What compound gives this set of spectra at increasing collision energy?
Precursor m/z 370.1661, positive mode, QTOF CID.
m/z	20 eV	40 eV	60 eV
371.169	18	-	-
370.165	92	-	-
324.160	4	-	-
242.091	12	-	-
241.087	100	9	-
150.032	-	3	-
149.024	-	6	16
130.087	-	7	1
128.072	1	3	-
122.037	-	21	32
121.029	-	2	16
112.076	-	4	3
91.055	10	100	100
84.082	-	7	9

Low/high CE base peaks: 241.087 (C15H13O3+) / 91.055 (C7H7+).
1. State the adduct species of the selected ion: [M+H]+
2. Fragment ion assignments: 241.087 C15H13O3+; 149.024 C8H5O3+; 122.037 C7H6O2+; 121.029 C7H5O2+; 91.055 C7H7+
3. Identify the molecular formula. C21H23NO5
4. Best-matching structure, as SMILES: COc1cc(C(=O)N2CCC(C)(C(=O)O)C2)ccc1OCc1ccccc1
